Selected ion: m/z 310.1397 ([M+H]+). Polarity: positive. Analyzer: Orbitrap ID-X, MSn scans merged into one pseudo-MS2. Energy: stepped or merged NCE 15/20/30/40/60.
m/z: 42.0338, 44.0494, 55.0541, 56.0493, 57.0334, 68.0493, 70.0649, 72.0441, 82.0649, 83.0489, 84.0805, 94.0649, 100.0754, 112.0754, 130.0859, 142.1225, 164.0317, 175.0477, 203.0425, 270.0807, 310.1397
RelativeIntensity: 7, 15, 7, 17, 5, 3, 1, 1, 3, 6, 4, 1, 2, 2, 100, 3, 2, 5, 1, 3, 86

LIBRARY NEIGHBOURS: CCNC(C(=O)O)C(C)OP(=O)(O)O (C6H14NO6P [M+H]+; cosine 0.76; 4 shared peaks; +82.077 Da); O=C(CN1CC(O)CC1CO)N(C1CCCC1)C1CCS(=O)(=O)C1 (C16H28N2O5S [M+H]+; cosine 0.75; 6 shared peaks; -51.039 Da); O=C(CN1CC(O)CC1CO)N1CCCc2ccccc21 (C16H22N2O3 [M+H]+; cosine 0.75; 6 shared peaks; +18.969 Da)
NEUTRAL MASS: 309.1325
FORMULA: C14H19N3O5
FRAGMENTS: 130.0859 C6H12NO2+, 56.0493 C3H6N+, 44.0494 C2H6N+
RDBE: 7
SMILES: O=C(CCN1CC(O)CC1CO)Nc1ccccc1[N+](=O)[O-]
